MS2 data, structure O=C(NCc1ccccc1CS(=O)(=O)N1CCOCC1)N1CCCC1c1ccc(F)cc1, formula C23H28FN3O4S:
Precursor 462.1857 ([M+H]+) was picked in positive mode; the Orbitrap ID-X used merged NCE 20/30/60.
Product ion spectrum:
69.0332  4% [C4H5O+]
88.0756  7% [C4H10NO+]
105.0696  7% [C8H9+]
109.0445  30% [C7H6F+]
118.0650  3% [C8H8N+]
120.0807  23% [C8H10N+]
129.0695  7% [C10H9+]
147.0602  6% [C10H8F+]
149.0760  100% [C10H10F+]
164.0870  4% [C10H11FN+]
166.1027  7% [C10H13FN+]
190.1228  6%
192.0820  65% [C11H11FNO+]
210.0927  4%
271.1115  4%
311.1557  50% [C19H20FN2O+]
